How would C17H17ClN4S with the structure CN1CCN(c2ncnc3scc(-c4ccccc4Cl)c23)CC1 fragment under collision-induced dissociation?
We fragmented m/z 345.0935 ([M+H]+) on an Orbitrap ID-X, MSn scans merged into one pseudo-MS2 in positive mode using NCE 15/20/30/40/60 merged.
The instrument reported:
44.049;10 <C2H6N+>|58.065;3 <C3H8N+>|84.081;3 <C5H10N+>|174.011;2|188.053;3
201.021;4|225.048;3|244.994;6 <C12H6ClN2S+>|252.059;34 <C14H10N3S+>|261.025;2
288.036;61 <C14H11ClN3S+>|345.093;100 <C17H18ClN4S+>
